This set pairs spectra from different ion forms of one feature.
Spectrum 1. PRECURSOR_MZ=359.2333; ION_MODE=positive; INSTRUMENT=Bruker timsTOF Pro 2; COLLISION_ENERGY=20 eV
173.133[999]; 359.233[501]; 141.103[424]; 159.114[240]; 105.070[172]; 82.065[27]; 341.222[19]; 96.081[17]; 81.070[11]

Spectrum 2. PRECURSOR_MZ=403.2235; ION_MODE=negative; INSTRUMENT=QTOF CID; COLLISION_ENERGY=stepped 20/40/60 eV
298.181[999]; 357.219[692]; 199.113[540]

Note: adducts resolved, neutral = 358.2260 from 359.2333 as [M+H]+, 358.2253 from 403.2235 as [M+HCOO]-.
Question: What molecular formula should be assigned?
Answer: C21H30N2O3
Question: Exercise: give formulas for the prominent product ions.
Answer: from the [M+H]+ precursor, 173.133 C13H17+, 159.114 C7H15N2O2+, 141.103 C7H13N2O+, 105.070 C8H9+
Question: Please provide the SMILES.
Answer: Cc1ccccc1C1(C(=O)N2CCCC(O)(CC(N)=O)C2)CCCCC1
Question: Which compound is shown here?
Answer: 2-{3-hydroxy-1-[1-(2-methylphenyl)cyclohexanecarbonyl]piperidin-3-yl}acetamide
